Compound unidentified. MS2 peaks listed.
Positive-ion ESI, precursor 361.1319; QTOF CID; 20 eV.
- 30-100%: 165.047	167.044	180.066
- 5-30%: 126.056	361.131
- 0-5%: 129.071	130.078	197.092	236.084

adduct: [M+H]+
formula: C19H21ClN2O3
smiles: Cc1cc(O)cc(=O)n1CCC(=O)NC(c1ccc(Cl)cc1)C1CC1
